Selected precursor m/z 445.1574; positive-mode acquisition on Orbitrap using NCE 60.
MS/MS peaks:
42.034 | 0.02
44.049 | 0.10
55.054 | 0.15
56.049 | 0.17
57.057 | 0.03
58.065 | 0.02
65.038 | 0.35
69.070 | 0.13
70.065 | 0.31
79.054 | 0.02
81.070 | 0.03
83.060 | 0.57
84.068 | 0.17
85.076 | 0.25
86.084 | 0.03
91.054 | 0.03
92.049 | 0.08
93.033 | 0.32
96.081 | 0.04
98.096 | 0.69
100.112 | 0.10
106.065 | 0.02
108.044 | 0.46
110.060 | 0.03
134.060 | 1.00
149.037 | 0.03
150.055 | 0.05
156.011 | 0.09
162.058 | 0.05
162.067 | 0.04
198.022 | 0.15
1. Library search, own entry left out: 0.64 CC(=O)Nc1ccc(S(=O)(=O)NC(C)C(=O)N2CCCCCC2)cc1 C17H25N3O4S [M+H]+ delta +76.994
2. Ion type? [M+H]+
3. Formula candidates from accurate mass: C18H28N4O5S2 (0.0 ppm), C15H29FN4O6S2 (-2.5 ppm), C26H21F5O (-2.6 ppm), C24H23F3N2OS (+4.1 ppm); 125 CHNOPSFCl formulas within 5 ppm
4. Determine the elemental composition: C18H28N4O5S2
5. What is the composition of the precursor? C18H29N4O5S2+
6. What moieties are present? amide, sulfonamide, benzene ring, piperazine
7. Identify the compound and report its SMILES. CC(=O)Nc1ccc(S(=O)(=O)N2CCN(S(=O)(=O)N3CCCCCC3)CC2)cc1
